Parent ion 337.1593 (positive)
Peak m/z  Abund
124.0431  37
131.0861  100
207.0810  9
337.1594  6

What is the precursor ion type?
[M+H]+
Neutral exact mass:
336.1508
Which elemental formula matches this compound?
C17H24N2O3S
Structure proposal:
C(CNC(=O)N(C1CC1)C1CCCc2ccccc21)S(C)(=O)=O
Common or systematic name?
1-cyclopropyl-3-(2-methanesulfonylethyl)-1-(1,2,3,4-tetrahydronaphthalen-1-yl)urea
Which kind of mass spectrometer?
Bruker timsTOF Pro 2
Energy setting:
20 eV
CCS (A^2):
175.5
